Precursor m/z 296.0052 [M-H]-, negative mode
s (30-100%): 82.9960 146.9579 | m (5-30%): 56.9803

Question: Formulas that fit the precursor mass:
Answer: C15H8ClN3S (-0.9 ppm), C7H3F4N5O4 (+1.2 ppm), C13H4FN5OS (+1.4 ppm), C12H11NO4S2 (-1.6 ppm), C11H6F2N3O3P (+3.3 ppm); 23 CHNOPSFCl formulas within 5 ppm
Question: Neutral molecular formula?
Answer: C12H11NO4S2
Question: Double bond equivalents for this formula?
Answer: 8
Question: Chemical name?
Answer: phenyl[(thien-2-ylsulfonyl)amino]acetic acid
Question: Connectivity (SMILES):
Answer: O=C(O)C(NS(=O)(=O)c1cccs1)c1ccccc1
Question: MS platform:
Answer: Orbitrap ID-X, MSn scans merged into one pseudo-MS2
Question: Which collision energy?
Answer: NCE 15/20/40/60 merged
